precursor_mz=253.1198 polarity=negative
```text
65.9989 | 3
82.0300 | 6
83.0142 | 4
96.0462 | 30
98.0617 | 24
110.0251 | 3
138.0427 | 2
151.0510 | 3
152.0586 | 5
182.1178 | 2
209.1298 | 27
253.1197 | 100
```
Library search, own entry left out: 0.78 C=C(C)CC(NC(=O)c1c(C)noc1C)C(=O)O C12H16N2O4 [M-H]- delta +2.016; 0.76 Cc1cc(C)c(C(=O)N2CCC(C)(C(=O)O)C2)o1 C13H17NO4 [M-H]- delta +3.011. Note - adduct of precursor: [M-H]-. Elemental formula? C12H18N2O4. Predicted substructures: carboxylic acid; amide. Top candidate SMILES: CCC(C)C(NC(=O)c1c(C)noc1C)C(=O)O. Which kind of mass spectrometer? Bruker timsTOF Pro 2. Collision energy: 20/40/60 eV combined. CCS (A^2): 160.5.
